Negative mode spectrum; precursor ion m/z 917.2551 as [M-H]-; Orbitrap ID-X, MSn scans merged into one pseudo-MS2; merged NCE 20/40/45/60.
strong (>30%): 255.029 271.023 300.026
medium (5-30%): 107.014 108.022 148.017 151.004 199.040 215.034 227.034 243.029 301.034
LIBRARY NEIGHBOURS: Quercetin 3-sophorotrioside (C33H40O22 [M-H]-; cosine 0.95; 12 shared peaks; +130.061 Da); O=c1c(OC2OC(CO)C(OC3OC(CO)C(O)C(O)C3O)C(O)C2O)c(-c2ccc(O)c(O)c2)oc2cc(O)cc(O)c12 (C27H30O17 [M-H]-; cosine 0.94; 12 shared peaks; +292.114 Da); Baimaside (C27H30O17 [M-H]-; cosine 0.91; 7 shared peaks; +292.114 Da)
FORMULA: C39H50O25
CLASS: Flavonoids / Flavonoid glycosides
SMILES: CC1OC(OCC2OC(Oc3c(-c4ccc(O)c(O)c4)oc4cc(O)cc(O)c4c3=O)C(OC3OC(C)C(O)C(OC4OC(CO)C(O)C(O)C4O)C3O)C(O)C2O)C(O)C(O)C1O
